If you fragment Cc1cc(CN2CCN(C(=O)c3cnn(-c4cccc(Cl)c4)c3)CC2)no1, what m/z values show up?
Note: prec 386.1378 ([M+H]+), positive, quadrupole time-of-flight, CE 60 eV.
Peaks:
BIG PEAKS (> 30 %) | 205.0170 [C10H6ClN2O+]
MID-SIZE PEAKS (5–30 %) | 150.0109,142.0529 [C9H6N2+],110.9999 [C6H4Cl+],138.0110,178.0060,177.0218 [C9H6ClN2+]
Ion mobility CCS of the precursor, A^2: 204.1
